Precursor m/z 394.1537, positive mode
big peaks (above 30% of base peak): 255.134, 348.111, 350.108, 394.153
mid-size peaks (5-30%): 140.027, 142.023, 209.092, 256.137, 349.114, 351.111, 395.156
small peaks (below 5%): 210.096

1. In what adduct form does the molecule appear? [M+H]+
2. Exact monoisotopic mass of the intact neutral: 393.1455
3. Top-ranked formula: C19H24ClN3O4
4. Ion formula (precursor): C19H25ClN3O4+
5. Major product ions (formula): 348.111 C17H19ClN3O3+; 255.134 C12H19N2O4+; 140.027 C7H7ClN+
6. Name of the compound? ethyl N-{1-[1-(4-chlorophenyl)-5-oxopyrrolidine-3-carbonyl]piperidin-3-yl}carbamate
7. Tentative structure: CCOC(=O)NC1CCCN(C(=O)C2CC(=O)N(c3ccc(Cl)cc3)C2)C1
8. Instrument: Bruker timsTOF Pro 2
9. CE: 20 eV
10. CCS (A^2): 195.2
